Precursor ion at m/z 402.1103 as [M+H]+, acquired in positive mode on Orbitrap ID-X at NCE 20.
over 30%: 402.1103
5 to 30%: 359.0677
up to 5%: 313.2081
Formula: C21H20ClNO5
Smiles: CN1CCC(c2c(O)cc(O)c3c(=O)cc(-c4ccccc4Cl)oc23)C1CO
Name: riviciclib
